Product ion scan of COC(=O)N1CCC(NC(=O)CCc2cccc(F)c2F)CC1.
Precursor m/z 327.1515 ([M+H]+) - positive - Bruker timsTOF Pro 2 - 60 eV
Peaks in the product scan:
strong (>30%): 101.0395 121.0455 127.0364 141.0518
medium (5-30%): 75.0242 82.0665 84.0821 91.0555 115.0364 127.0873 129.0455 139.0362 142.0872
weak (<5%): 70.0666 95.0300 99.0561
